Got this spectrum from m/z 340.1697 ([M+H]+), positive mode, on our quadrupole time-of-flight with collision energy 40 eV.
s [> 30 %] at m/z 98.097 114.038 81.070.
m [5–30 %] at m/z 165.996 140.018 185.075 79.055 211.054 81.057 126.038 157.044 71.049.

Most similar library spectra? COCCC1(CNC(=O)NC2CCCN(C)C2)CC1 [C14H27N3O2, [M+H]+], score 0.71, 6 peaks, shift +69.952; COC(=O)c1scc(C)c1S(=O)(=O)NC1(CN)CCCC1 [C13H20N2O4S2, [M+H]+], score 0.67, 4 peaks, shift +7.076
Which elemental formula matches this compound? C16H25N3O3S
Fragment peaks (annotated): 211.054 C9H11N2O2S+, 185.075 C8H13N2OS+, 165.996 C7H4NO2S+, 140.018 C6H6NOS+, 114.038 C5H8NS+, 98.097 C6H12N+, 81.070 C6H9+, 79.055 C6H7+
Structure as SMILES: N(C(=O)NCC1(CCOC)CC1)c1cc(C(=O)NCC)sc1C
